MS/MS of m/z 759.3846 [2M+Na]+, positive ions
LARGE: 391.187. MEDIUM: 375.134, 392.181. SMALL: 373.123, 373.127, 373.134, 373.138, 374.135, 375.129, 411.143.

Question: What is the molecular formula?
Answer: C19H24N6O2
Question: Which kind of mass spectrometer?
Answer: Bruker timsTOF Pro 2
Question: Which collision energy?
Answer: 20/40/60 eV combined
Question: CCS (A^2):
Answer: 274.3
